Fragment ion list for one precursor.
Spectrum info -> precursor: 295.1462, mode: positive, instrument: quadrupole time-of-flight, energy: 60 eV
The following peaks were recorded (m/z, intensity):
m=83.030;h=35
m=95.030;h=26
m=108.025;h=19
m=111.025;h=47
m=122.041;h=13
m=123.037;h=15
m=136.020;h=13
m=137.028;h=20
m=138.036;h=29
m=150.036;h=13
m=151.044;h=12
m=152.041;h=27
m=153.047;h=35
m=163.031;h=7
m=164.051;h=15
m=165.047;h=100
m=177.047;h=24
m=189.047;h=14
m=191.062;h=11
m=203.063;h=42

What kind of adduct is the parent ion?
[M+H]+
Formula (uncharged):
C15H19FN2O3
Which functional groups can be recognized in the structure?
methoxy; aniline nitrogen; benzene ring; morpholine; aryl fluoride
Structure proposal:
C1(C)(C)CN(c2nc3cc(F)ccc3o2)CC(COC)O1
